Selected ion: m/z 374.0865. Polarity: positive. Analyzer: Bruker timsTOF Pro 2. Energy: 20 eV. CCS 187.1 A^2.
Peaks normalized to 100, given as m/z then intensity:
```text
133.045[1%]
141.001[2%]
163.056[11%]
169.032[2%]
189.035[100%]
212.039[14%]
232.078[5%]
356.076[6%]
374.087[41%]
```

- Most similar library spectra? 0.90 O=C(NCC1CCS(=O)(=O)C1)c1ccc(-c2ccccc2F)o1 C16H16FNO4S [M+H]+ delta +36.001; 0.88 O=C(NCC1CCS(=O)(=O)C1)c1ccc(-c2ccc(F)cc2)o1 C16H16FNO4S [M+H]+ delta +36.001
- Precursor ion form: [M+H]+
- Formula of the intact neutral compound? C19H16FNO4S
- PRECURSOR_FORMULA: C19H17FNO4S+
- Give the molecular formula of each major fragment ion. 356.076 C19H15FNO3S+; 232.078 C13H11FNO2+; 189.035 C11H6FO2+; 163.056 C10H8FO+
- Neutral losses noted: H2O (water) to 356.076
- Identify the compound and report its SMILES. O=C(NCCS(=O)(=O)c1ccccc1)c1ccc(-c2ccccc2F)o1
